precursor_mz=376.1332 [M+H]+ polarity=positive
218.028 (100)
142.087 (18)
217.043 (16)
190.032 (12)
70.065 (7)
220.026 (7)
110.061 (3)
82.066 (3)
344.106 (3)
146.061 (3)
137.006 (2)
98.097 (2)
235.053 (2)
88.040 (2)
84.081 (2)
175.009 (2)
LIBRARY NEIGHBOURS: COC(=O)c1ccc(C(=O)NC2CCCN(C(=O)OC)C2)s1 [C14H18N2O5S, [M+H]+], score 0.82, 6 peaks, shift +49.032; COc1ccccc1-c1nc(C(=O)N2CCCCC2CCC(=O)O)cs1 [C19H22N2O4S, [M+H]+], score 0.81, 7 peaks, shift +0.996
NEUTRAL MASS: 375.1253
CANDIDATE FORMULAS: C18H21N3O4S (+1.7 ppm), C13H19ClF5N5 (+2.7 ppm), C14H14F5N7 (+7.6 ppm), C13H19F2N7O2S (-7.9 ppm); 104 CHNOPSFCl formulas within 10 ppm
FORMULA: C18H21N3O4S
SMILES: c1(C(=O)NC2CCN(C(=O)OC)CC2)csc(-c2ccccc2OC)n1
NAME: methyl 4-[2-(2-methoxyphenyl)-1,3-thiazole-4-amido]piperidine-1-carboxylate
INSTRUMENT: Bruker timsTOF Pro 2
COLLISION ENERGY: 40 eV
CCS: 188.5
